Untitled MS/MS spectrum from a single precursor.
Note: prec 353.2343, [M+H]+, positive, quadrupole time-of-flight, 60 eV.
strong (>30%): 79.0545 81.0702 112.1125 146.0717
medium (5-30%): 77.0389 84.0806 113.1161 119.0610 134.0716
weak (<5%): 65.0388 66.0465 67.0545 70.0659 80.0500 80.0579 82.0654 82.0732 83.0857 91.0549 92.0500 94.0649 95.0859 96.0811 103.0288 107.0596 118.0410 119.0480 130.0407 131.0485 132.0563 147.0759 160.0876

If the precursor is [M+H]+, then M = 353.2343 - 1.0073 = 352.2270 Da.
26 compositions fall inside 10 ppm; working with C21H28N4O (+2.0 ppm; RDBE 10).
Observed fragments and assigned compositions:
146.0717 C8H8N3+, loss of C13H21NO
119.0610 C7H7N2+, loss of C14H22N2O
112.1125 C7H14N+, loss of C14H15N3O
84.0806 C5H10N+, loss of C16H19N3O; tetrahydropyridinium (piperidine type)
81.0702 C6H9+, loss of C15H20N4O
79.0545 C6H7+, loss of C15H22N4O
77.0389 C6H5+, loss of C15H24N4O
Substructure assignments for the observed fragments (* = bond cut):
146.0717 *CN(C)c1ccc(C#N)nc1
119.0610 *CN(C)c1ccc(*)nc1
112.1125 *CCC1CCN(*)CC1
84.0806 *C1CCN(*)CC1
Record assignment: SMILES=CN(CCC1CCN(C(=O)C2CC2C2CC2)CC1)c1ccc(C#N)nc1; formula=C21H28N4O
